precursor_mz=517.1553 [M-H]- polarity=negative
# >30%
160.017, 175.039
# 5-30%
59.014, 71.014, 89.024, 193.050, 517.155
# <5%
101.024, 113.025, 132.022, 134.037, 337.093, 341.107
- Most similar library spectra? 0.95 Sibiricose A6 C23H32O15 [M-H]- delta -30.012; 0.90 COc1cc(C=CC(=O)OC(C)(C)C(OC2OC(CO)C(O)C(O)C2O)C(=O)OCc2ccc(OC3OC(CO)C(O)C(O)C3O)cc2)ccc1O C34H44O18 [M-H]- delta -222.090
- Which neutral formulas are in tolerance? C15H33ClF2N4O9S (+0.2 ppm), C21H31ClF4N2O4S (-0.7 ppm), C22H30O14 (-1.9 ppm), C15H34F3N4O6PS2 (+3.1 ppm), C17H33F3O12S (-3.7 ppm); 249 CHNOPSFCl formulas within 5 ppm
- what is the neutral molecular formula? C22H30O14
- Marker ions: 113.025 = hexuronic-acid or hexose ring fragment, 59.014 = acetate or sugar cross-ring ion
- Record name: Sibiricose A5
- Structure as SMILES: COc1cc(C=CC(=O)OC2C(O)C(CO)OC2(CO)OC2OC(CO)C(O)C(O)C2O)ccc1O
- Instrument: Orbitrap ID-X
- Energy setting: NCE 20/30/60 merged
